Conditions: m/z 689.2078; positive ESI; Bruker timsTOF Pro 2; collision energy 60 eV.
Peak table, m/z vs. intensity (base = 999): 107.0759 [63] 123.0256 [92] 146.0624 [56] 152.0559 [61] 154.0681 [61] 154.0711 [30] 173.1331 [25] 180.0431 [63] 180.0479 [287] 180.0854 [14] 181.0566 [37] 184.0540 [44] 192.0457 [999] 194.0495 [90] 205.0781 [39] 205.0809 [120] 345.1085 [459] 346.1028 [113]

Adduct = [2M+H]+
Formula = C18H17FN2O2S
Smiles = CSc1cccc(N(C)C(=O)c2cc3c(cc2F)NC(=O)CC3)c1
